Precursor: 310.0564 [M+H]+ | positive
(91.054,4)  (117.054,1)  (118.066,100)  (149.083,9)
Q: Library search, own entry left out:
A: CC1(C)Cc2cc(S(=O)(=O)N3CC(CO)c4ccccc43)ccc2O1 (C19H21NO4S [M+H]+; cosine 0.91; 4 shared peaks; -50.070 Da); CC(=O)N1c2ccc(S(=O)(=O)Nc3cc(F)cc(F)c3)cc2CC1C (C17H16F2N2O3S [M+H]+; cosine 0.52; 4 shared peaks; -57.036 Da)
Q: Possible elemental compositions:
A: C14H15NO3S2 (-0.7 ppm), C8H18Cl2FN3O2S (+3.4 ppm), C6H11F4N5O3S (-8.9 ppm), C8H9F2N5O6 (-9.6 ppm); 60 CHNOPSFCl formulas within 10 ppm
Q: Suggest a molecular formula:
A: C14H15NO3S2
Q: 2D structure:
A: Cc1ccc(S(=O)(=O)N2c3ccccc3CC2CO)s1
Q: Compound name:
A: {1-[(5-methylthiophen-2-yl)sulfonyl]-2,3-dihydro-1H-indol-2-yl}methanol
Q: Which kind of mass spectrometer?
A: Bruker timsTOF Pro 2
Q: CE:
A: 40 eV
Q: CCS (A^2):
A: 158.7
